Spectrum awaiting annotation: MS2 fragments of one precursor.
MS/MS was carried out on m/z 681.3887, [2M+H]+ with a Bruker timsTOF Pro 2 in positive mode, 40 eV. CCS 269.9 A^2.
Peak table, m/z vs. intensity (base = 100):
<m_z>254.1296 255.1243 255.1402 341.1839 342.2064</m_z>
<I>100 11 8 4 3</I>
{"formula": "C19H24N4O2", "groups": "amide; tertiary amine; benzene ring; morpholine; pyrazole", "smiles": "O=C(Nc1ccc(CN2CCOCC2)cc1)c1[nH]nc2c1CCCC2", "name": "N-{4-[(morpholin-4-yl)methyl]phenyl}-4,5,6,7-tetrahydro-2H-indazole-3-carboxamide"}
